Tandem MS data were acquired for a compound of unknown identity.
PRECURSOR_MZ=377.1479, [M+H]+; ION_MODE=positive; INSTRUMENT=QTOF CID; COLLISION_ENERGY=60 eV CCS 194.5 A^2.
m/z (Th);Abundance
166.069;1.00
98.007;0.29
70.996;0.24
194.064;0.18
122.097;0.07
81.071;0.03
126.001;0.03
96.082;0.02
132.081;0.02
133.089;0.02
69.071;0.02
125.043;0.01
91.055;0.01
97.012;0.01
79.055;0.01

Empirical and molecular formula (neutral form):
C18H24N4OS2
Resolved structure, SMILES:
Cc1csc(N2CCN(C(=O)c3sc(C4CCCC4)nc3C)CC2)n1
